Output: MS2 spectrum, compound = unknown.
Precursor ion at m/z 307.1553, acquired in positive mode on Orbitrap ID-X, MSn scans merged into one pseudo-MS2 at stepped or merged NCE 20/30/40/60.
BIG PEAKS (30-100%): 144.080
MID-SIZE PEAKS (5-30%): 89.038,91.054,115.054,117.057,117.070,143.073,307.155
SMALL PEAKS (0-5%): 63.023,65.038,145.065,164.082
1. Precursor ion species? [M+H]+
2. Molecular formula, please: C18H18N4O
3. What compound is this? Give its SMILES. O=C(NCCc1c[nH]c2ccccc12)c1cc(C2CC2)ncn1
4. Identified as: 6-Cyclopropyl-N-[2-(1H-indol-3-yl)ethyl]pyrimidine-4-carboxamide
